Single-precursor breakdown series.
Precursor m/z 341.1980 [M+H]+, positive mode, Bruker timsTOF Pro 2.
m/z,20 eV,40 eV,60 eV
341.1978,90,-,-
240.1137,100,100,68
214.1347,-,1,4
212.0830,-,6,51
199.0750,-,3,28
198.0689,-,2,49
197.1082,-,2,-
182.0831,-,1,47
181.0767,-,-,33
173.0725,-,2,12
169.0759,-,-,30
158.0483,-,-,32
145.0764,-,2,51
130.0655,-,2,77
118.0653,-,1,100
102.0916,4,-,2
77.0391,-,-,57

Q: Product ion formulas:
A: 240.1137 C14H14N3O+; 212.0830 C12H10N3O+; 182.0831 C12H10N2+; 181.0767 C12H9N2+; 169.0759 C11H9N2+; 77.0391 C6H5+
Q: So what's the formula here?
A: C19H24N4O2
Q: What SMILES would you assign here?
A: Cc1c(C2CC2)nn(-c2ccccc2)c1NC(=O)N1CCCC(O)C1
